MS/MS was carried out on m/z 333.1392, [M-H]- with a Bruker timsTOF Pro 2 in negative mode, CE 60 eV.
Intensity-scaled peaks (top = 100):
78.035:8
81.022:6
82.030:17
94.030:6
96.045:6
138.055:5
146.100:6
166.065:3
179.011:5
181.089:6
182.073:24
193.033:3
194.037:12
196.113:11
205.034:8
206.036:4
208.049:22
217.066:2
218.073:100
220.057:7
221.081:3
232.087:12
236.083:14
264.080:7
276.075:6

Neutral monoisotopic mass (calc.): 334.1448. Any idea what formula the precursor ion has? C18H22ClN2O2-. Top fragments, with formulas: 220.057 C12H11ClNO-; 146.100 C10H12N-; 94.030 C5H4NO-; 82.030 C4H4NO-; 78.035 C5H4N-. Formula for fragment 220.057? C12H11ClNO-. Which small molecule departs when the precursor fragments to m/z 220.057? C6H11NO. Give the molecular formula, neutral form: C18H23ClN2O2. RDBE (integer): 8. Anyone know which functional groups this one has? amide, lactam, benzene ring, aryl chloride. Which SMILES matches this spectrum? CCc1ccc(Cl)c(CC)c1NC(=O)C1CC(=O)N(C2CC2)C1.
